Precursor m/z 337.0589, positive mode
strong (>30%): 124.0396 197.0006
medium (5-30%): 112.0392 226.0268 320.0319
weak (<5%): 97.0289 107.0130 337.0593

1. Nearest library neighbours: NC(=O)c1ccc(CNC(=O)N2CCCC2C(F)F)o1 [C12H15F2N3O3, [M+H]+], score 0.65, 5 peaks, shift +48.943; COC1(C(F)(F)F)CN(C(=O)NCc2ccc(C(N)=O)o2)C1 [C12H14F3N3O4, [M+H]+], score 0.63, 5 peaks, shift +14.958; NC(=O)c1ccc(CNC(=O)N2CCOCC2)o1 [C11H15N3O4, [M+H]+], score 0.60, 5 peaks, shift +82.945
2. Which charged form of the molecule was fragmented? [M+H]+
3. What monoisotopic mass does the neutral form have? 336.0513
4. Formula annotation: C15H13ClN2O5
5. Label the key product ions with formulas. 320.0319 C15H11ClNO5+; 226.0268 C10H9ClNO3+; 197.0006 C9H6ClO3+; 124.0396 C6H6NO2+; 112.0392 C5H6NO2+
6. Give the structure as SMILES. NC(=O)c1coc(CNC(=O)c2cc(Cl)c3c(c2)OCCO3)c1
7. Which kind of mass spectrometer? Bruker timsTOF Pro 2
8. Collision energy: 20 eV
9. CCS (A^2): 183.2
